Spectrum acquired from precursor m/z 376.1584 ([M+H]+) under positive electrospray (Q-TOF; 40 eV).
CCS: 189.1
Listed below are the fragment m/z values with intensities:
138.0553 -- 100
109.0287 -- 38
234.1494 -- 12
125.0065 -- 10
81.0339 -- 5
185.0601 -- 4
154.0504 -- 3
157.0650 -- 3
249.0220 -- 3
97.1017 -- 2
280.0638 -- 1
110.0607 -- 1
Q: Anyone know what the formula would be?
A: C20H25NO4S
Q: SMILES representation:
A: CC1CCC(N(C)C(=O)c2occc2CS(=O)(=O)c2ccccc2)CC1
